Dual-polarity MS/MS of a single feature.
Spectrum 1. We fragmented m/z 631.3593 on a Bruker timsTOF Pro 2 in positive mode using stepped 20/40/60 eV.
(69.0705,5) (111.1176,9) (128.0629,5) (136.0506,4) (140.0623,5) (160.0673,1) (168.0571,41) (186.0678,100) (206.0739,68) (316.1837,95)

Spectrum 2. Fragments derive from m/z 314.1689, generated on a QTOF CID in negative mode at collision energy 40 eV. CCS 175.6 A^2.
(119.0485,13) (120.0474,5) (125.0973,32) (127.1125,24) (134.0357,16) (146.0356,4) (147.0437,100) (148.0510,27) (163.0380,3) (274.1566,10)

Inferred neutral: 315.1760 from 631.3593 as [2M+H]+; 315.1762 from 314.1689 as [M-H]-
Question: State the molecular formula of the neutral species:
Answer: C15H23F2N3O2
Question: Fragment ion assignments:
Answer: from the [2M+H]+ precursor, 316.1837 C15H24F2N3O2+, 206.0739 C7H10F2N3O2+, 186.0678 C7H9FN3O2+, 168.0571 C7H7FN3O+, 111.1176 C8H15+
Question: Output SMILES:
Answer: CCC1CCCCC1OCC(=O)Nc1c(C(F)F)n[nH]c1C
Question: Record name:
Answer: N-[3-(difluoromethyl)-5-methyl-1H-pyrazol-4-yl]-2-[(2-ethylcyclohexyl)oxy]acetamide
